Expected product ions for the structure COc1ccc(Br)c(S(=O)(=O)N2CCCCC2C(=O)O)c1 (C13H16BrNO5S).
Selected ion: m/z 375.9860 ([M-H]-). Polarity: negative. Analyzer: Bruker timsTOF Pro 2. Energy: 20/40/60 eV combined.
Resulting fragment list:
78.920: 100, 248.923: 73, 375.987: 66, 142.881: 19
CCS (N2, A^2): 169.3
